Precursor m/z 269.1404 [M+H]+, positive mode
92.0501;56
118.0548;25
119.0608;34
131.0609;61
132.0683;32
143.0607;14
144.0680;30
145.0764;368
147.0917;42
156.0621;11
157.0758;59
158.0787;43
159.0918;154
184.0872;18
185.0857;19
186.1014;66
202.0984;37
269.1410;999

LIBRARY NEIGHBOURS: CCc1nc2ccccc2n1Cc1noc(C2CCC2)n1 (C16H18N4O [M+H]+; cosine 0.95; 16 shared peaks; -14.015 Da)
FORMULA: C15H16N4O
SMILES: CCc1nc2ccccc2n1Cc1noc(C2CC2)n1
INSTRUMENT: Bruker timsTOF Pro 2
COLLISION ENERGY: stepped 20/40/60 eV
CCS: 163.7
